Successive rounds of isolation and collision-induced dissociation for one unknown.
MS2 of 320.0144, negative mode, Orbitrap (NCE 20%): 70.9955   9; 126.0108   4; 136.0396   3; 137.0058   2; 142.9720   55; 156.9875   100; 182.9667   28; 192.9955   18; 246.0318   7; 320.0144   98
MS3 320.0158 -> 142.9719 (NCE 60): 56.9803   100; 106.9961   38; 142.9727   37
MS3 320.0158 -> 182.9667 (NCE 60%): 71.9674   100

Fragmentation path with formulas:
C15H11ClNO3S- -(C9H7NO3)-> C6H4ClS-
C15H11ClNO3S- -(C7H7NO2)-> C8H4ClOS-
Ion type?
[M-H]-
What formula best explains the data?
C15H12ClNO3S
Give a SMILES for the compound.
O=C(CSc1ccc(Cl)cc1)Nc1ccc2c(c1)OCO2
Any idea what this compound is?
N-(1,3-benzodioxol-5-yl)-2-[(4-chlorophenyl)sulfanyl]acetamide
